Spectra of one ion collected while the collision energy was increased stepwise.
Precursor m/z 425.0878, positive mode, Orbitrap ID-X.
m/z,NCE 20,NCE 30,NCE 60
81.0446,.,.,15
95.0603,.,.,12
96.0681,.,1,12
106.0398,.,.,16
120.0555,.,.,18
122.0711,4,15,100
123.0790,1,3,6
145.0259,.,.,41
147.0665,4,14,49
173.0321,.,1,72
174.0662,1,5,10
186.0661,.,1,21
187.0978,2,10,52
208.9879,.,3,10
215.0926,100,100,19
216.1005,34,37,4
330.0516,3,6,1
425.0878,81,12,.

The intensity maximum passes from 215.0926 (C11H11N4O+) at low energy to 122.0711 (C6H8N3+) at high energy.
1. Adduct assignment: [M+H]+
2. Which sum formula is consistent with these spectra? C18H15F3N4O3S
3. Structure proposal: O=S(=O)(NCCn1ccn2nc(-c3ccco3)cc12)c1ccc(C(F)(F)F)cc1
